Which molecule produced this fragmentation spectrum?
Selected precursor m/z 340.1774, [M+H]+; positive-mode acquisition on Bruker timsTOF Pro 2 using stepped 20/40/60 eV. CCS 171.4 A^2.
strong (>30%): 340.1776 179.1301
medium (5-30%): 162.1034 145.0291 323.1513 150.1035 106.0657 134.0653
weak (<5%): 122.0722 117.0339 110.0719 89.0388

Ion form [M+H]+; neutral M computed as 340.1774 - 1.0073 = 339.1701.
Accurate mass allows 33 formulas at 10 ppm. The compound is C18H21N5O2 (+1.8 ppm, 11 rings plus double bonds).
Observed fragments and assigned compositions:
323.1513 C18H19N4O2+, loss of ammonia (H3N)
179.1301 C9H15N4+, loss of C9H7NO2
162.1034 C9H12N3+, loss of C9H10N2O2
150.1035 C8H12N3+, loss of C10H10N2O2
145.0291 C9H5O2+, loss of C9H17N5
Substructure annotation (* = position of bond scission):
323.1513 *C(=O)c1ccc(CC(=O)NCc2nnc(C3CC3)n2C2CC2)cc1
179.1301 *NCc1nnc(C2CC2)n1C1CC1
162.1034 *Cc1nnc(C2CC2)n1C1CC1
150.1035 *c1nnc(C2CC2)n1C1CC1
These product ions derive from NC(=O)c1ccc(CC(=O)NCc2nnc(C3CC3)n2C2CC2)cc1, molecular formula C18H21N5O2.
